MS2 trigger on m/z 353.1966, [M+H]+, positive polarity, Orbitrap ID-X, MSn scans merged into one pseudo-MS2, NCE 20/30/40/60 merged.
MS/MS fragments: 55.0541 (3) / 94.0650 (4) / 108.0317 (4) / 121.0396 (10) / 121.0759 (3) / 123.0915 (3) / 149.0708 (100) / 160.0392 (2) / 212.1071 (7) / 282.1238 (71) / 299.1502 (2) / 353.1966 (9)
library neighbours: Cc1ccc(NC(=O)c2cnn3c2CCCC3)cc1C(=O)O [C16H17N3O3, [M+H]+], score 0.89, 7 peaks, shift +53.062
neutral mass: 352.1899
formula: C20H24N4O2
smiles: Cc1ccc(C(=O)NCC2CC2)cc1NC(=O)c1cnn2c1CCCC2
